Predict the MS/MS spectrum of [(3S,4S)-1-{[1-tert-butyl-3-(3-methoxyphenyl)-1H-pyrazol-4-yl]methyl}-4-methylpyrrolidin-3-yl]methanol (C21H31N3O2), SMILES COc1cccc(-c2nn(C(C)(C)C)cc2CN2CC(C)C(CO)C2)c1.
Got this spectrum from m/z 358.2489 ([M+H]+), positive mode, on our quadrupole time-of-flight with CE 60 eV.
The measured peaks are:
        mz       Int.
   187.087        100
   172.064         53
   160.077         53
   145.055         44
   144.068         33
   117.058         26
   130.066         25
   170.061         23
   155.061         17
   171.057         16
   156.069         16
   143.061         12
CCS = 190.5
